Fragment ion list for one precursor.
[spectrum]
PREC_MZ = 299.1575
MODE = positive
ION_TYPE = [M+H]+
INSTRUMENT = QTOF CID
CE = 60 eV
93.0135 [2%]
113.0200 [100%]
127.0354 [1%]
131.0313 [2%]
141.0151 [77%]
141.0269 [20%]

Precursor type [M+H]+; M(neutral) = 299.1575 - 1.0073 = 298.1502 Da.
Accurate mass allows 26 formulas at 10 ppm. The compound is C15H20F2N2O2 (+3.2 ppm, 6 rings plus double bonds).
Sub-formulas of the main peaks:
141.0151 C7H3F2O+, loss of C8H18N2O
113.0200 C6H3F2+, loss of C9H18N2O2
These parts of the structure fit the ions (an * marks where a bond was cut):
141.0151 *C(=O)c1ccc(F)c(F)c1
113.0200 *c1ccc(F)c(F)c1
Annotation: NCCCOC1CCN(C(=O)c2ccc(F)c(F)c2)CC1, C15H20F2N2O2
